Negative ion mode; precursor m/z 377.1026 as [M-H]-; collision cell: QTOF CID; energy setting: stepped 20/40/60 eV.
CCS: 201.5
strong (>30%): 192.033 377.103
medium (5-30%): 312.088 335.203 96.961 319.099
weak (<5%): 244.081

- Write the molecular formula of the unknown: C17H19ClN4O4
- Structure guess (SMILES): Cc1nc(C(=O)N(CC(=O)O)C2CCOCC2)nn1-c1ccc(Cl)cc1
